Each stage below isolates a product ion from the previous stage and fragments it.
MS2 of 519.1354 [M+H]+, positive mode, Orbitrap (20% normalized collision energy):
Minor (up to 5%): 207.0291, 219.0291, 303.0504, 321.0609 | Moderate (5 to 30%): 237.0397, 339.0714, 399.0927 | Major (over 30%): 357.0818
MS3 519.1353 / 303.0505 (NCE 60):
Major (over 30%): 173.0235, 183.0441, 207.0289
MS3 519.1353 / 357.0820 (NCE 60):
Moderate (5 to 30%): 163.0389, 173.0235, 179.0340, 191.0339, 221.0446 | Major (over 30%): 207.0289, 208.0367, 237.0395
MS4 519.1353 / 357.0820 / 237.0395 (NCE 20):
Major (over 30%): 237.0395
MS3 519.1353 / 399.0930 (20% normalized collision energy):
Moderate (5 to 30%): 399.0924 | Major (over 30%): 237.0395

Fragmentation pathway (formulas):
C21H27O15+, minus C6H16O8 gives C15H11O7+
C21H27O15+, minus C6H10O5 gives C15H17O10+, minus C4H8O4 gives C11H9O6+
C21H27O15+, minus C4H8O4 gives C17H19O11+
FORMULA	C21H26O15
SMILES	O=c1ccc2c(O)c(C3OC(CO)C(O)C(O)C3O)c(O)c(OC3OC(CO)C(O)C(O)C3O)c2o1
